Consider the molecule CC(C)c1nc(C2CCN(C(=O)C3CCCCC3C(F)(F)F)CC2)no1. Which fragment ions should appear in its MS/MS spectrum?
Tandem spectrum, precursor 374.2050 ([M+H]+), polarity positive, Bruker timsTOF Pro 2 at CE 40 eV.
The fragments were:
82.0653 7 = C5H8N+
91.0545 4 = C7H7+
109.0451 7 = C7H6F+
109.0768 24
111.0612 35
126.1033 45 = C6H12N3+
127.0871 7 = C6H11N2O+
131.0675 100 = C7H9F2+
151.0736 34 = C7H10F3+
196.1451 79
CCS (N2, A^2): 185.9
